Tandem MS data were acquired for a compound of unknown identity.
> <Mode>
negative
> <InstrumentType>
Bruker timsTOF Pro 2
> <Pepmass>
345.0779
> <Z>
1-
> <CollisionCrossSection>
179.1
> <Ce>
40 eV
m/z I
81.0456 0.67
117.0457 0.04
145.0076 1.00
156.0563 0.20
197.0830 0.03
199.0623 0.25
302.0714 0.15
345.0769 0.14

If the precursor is [M-H]-, then M = 345.0779 + 1.0073 = 346.0852 Da.
Elemental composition C14H14N6O3S (+1.1 ppm, RDBE 11), picked from 107 formulas within 10 ppm.
The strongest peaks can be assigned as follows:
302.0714 C13H12N5O2S-, loss of isocyanic acid (CHNO)
199.0623 C10H7N4O-, loss of C4H6N2O2S
145.0076 C4H5N2O2S-, loss of C10H8N4O
81.0456 C4H5N2-, loss of C10H8N4O3S
These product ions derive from Cn1cc(S(=O)(=O)Nc2ccccc2-n2ccc(C(N)=O)n2)cn1, molecular formula C14H14N6O3S.
